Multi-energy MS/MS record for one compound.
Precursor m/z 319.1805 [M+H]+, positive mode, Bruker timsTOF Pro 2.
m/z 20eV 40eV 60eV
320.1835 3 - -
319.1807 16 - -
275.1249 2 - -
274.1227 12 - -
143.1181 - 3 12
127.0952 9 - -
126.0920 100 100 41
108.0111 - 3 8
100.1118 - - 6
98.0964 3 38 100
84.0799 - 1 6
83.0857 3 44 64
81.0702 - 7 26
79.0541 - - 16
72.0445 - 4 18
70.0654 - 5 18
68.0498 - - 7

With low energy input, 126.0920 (C7H12NO+) is the prominent product ion; with high energy input, 98.0964 (C6H12N+) is.
Fragments	274.1227 C11H20N3O3S+; 143.1181 C7H15N2O+; 126.0920 C7H12NO+; 98.0964 C6H12N+; 83.0857 C6H11+; 81.0702 C6H9+; 79.0541 C6H7+; 72.0445 C3H6NO+
Formula	C13H26N4O3S
Smiles	C1CCCN(C(=O)N2CCN(S(=O)(=O)N(C)C)CC2)CC1
